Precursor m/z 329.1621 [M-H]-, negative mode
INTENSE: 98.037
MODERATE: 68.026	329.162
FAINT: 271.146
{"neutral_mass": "330.1692", "formula": "C17H22N4O3", "smiles": "COc1ccc(C(=O)NC2CCCCC2n2cc(CO)nn2)cc1", "instrument": "Bruker timsTOF Pro 2", "collision_energy": "stepped 20/40/60 eV", "ccs": "184.9"}
